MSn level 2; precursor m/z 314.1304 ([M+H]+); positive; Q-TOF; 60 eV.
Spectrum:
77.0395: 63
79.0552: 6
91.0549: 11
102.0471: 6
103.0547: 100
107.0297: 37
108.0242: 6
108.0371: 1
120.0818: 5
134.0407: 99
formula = C17H16FN3O2
name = 3-[(5-cyano-2-fluorophenyl)methyl]-1-(2-hydroxy-1-phenylethyl)urea
smiles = N#Cc1ccc(F)c(CNC(=O)NC(CO)c2ccccc2)c1
